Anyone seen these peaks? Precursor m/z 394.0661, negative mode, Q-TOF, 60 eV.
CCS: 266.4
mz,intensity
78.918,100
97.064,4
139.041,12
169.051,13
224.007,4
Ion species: [M-H]-. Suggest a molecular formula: C18H22BrNO4. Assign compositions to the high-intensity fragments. 224.007 C10H11BrN-, 169.051 C8H9O4-, 139.041 C7H7O3-, 97.064 C6H9O-, 78.918 Br-. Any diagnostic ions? 78.918 = bromide. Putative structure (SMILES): C1COCCC1(CC(=O)O)C(=O)N1CC(C)(C)c2ccc(Br)cc21. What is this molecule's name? 2-[4-(6-bromo-3,3-dimethyl-2,3-dihydro-1H-indole-1-carbonyl)oxan-4-yl]acetic acid.
